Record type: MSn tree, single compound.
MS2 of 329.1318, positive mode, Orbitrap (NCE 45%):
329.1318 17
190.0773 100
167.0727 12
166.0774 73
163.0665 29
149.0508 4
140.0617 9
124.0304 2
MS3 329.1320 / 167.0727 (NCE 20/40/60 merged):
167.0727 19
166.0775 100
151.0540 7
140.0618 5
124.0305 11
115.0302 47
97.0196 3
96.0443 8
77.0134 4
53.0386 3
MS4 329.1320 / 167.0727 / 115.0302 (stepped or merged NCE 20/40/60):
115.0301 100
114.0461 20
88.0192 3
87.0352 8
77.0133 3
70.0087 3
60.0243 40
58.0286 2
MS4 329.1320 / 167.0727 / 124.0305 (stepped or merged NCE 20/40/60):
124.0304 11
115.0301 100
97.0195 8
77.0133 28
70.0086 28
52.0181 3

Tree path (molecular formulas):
C16H15F2N6+, minus C9H7FN2 gives C7H8FN4+, minus C2H5N gives C5H3FN3+
- Which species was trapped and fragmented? [M+H]+
- Empirical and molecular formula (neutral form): C16H14F2N6
- Which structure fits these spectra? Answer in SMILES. Fc1cnc(N2CCN(c3ncnc4ccc(F)cc34)CC2)nc1
- Proper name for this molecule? 6-fluoro-4-[4-(5-fluoropyrimidin-2-yl)piperazin-1-yl]quinazoline
